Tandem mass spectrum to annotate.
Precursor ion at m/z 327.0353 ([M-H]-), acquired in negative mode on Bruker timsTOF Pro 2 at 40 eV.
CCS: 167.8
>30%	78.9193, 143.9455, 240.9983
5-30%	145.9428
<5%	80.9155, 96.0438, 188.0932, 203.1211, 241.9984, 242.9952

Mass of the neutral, [M-H]- basis: 327.0353 + 1.0073 = 328.0426 Da
The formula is C13H17BrN2O3 (+1.0 ppm, RDBE 6).
With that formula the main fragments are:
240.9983 C9H10BrN2O-, loss of C4H6O2
203.1211 C12H15N2O-, loss of CHBrO2
143.9455 C4H3BrN-, loss of C9H13NO3
96.0438 C5H6NO-, loss of C8H10BrNO2
78.9193 Br-, loss of C13H16N2O3; bromide
For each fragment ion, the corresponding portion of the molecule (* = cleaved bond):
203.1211 *c1cc(C(=O)N2CCCC2*)n(C(C)C)c1
143.9455 *c1cc(Br)cn1*
The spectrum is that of 1-[4-bromo-1-(propan-2-yl)-1H-pyrrole-2-carbonyl]pyrrolidine-2-carboxylic acid, C13H17BrN2O3, SMILES CC(C)n1cc(Br)cc1C(=O)N1CCCC1C(=O)O.
